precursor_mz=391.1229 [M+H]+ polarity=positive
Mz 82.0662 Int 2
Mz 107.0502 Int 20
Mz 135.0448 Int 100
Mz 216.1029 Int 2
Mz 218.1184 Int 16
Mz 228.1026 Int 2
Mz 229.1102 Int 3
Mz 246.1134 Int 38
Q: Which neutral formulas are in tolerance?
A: C20H20ClFN2O3 (+2.5 ppm), C16H24ClF4O2P (+4.5 ppm), C16H24FN2O4PS (-5.7 ppm), C13H25F2N2O5PS (-8.6 ppm); 155 CHNOPSFCl formulas within 10 ppm
Q: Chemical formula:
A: C20H20ClFN2O3
Q: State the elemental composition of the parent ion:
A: C20H21ClFN2O3+
Q: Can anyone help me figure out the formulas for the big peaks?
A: 246.1134 C14H16NO3+
Q: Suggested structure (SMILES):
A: O=C(O)c1ccc(CN2CCC(C(=O)Nc3ccc(F)c(Cl)c3)CC2)cc1
Q: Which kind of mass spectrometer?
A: Bruker timsTOF Pro 2
Q: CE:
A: 40 eV
Q: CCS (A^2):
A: 197.3
